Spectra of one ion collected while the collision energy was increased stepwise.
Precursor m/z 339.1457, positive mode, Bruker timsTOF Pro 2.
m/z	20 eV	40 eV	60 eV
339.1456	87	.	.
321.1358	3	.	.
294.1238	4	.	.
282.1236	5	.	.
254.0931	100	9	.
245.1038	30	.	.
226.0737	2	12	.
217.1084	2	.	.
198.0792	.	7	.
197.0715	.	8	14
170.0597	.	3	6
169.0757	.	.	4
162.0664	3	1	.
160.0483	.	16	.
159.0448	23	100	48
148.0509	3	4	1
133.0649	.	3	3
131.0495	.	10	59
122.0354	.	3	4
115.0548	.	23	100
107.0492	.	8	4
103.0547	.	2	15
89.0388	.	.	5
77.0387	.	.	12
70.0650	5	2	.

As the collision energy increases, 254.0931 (C14H12N3O2+) gives way to 115.0548 (C9H7+) as the dominant ion.
1. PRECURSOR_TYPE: [M+H]+
2. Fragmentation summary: 254.0931 C14H12N3O2+; 245.1038 C12H13N4O2+; 226.0737 C13H10N2O2+; 159.0448 C10H7O2+; 131.0495 C9H7O+; 115.0548 C9H7+; 103.0547 C8H7+; 77.0387 C6H5+
3. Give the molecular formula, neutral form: C18H18N4O3
4. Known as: N-{1-[(cyclopropylcarbamoyl)methyl]-1H-pyrazol-4-yl}-2H-chromene-3-carboxamide
5. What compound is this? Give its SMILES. O=C(Cn1cc(NC(=O)C2=Cc3ccccc3OC2)cn1)NC1CC1
